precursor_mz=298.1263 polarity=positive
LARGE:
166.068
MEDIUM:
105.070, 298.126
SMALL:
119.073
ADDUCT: [M+H-H2O]+
FORMULA: C18H21NO2S
FRAGMENTS: 166.068 C9H12NS+; 105.070 C8H9+
SMILES: CSc1ccc(C(O)CNC(=O)Cc2cccc(C)c2)cc1
INSTRUMENT: Orbitrap ID-X
COLLISION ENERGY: NCE 20%
